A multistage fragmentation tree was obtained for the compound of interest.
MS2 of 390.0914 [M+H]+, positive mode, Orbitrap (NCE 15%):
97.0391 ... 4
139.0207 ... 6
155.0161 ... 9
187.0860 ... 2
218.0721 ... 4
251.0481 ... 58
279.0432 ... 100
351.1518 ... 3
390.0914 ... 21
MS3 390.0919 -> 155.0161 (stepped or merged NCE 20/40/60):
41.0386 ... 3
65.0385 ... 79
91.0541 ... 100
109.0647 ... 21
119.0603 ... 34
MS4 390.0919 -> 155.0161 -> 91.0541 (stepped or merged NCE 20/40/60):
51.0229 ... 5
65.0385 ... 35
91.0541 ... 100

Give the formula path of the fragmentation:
C18H17FN3O4S+ -(C11H10FN3O2)-> C7H7O2S+ -(O2S)-> C7H7+
From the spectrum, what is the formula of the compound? C18H16FN3O4S. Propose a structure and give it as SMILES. C(C(=O)Nc1cccc(F)c1)n1ccn(S(=O)(=O)c2ccc(C)cc2)c1=O.
